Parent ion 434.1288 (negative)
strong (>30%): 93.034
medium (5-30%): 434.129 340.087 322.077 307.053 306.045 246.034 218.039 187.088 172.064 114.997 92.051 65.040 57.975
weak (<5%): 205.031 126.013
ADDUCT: [M-H]-
NEUTRAL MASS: 435.1365
CANDIDATE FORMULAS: C18H25F3N3O2PS (+0.8 ppm), C22H21N5O3S (-1.0 ppm), C16H26ClF4N3O2S (-2.2 ppm), C21H26Cl2F3NO (+4.0 ppm); 103 CHNOPSFCl formulas within 5 ppm
FORMULA: C22H21N5O3S
FRAGMENTS: 340.087 C16H14N5O2S-; 322.077 C16H12N5OS-; 306.045 C15H8N5OS-; 246.034 C11H8N3O2S-; 172.064 C10H8N2O-; 114.997 C3H3N2OS-; 93.034 C6H5O-; 65.040 C5H5-
GROUPS: ketone; thioether; benzene ring; pyrazole
SMILES: Cc1c(C(=O)CSc2n[nH]c(COc3ccccc3)n2)c(=O)n(-c2ccccc2)n1C
INSTRUMENT: Orbitrap ID-X, MSn scans merged into one pseudo-MS2
COLLISION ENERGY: NCE 20/30/40/60 merged
